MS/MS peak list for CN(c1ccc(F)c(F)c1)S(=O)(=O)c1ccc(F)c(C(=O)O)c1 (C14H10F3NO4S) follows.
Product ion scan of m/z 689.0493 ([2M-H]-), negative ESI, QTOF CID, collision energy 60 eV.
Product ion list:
95.030:3[C6H4F-] 95.033:4 142.047:100[C7H6F2N-] 157.984:17[C6H3FO2S-] 206.008:48 236.067:4
CCS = 230.4
